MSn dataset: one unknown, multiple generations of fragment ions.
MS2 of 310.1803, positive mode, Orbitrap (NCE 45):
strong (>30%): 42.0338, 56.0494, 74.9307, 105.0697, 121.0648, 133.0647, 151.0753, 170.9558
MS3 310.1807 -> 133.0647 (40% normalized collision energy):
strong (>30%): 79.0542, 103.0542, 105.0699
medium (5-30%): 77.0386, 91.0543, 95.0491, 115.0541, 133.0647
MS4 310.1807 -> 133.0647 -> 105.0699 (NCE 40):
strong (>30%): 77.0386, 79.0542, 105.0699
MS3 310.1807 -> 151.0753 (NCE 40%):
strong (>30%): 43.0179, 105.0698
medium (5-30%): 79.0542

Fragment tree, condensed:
C20H24NO2+ -(C11H15NO)-> C9H9O+ -(CO)-> C8H9+
C20H24NO2+ -(C11H13N)-> C9H11O2+
ADDUCT: [M+H-H2O]+
FORMULA: C20H25NO3
SMILES: CC(C(O)c1ccc(O)cc1)N1CCC(O)(c2ccccc2)CC1
NAME: Traxoprodil
